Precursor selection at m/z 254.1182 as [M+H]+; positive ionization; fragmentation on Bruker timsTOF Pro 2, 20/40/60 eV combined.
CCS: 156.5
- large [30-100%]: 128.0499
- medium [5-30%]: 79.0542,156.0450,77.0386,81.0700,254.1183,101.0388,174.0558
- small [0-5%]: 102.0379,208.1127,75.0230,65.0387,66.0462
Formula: C16H15NO2
Rdbe: 10
Smiles: O=C(OC1(C2CC2)CC1)c1nccc2ccccc12
